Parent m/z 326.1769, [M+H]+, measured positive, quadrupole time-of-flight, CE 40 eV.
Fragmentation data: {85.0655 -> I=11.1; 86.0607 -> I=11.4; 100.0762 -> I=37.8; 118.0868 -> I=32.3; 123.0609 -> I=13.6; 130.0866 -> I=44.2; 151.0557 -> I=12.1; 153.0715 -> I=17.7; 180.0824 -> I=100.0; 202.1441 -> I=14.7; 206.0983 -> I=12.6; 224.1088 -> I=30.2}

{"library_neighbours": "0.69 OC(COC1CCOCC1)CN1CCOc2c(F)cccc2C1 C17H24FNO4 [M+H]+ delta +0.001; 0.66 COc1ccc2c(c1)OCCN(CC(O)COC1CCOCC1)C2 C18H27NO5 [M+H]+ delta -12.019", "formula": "C17H24FNO4", "fragments": "180.0824 C10H11FNO+; 130.0866 C6H12NO2+; 100.0762 C5H10NO+", "rdbe": "6", "groups": "alcohol; tertiary amine; benzene ring; aryl fluoride", "smiles": "O(CC(O)CN1CCOc2cccc(F)c2C1)C1CCOCC1"}
